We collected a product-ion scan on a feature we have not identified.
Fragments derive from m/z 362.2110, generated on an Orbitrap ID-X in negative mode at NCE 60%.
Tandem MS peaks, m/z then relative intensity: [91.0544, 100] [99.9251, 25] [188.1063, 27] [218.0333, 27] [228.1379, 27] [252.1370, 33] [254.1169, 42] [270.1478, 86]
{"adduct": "[M-H]-", "formula": "C24H29NO2", "class": "Benzoquinolines", "smiles": "CC1(C)CC(=O)C2=C(C1)NC1=C(C(=O)CC(C)(C)C1)C2Cc1ccccc1"}
